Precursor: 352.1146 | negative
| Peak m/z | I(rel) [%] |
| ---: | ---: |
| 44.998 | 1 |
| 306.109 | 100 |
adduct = [M+HCOO]-
formula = C12H19F2N3O2S
fragments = 306.109 C12H18F2N3O2S-
neutral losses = CH2O2 (formic acid from the adduct) to 306.109
rdbe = 4
name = N-(4,4-difluorocyclohexyl)-1-(propan-2-yl)-1H-pyrazole-4-sulfonamide
smiles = C1CC(F)(F)CCC1NS(=O)(=O)c1cnn(C(C)C)c1
instrument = Orbitrap ID-X
collision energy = NCE 15%
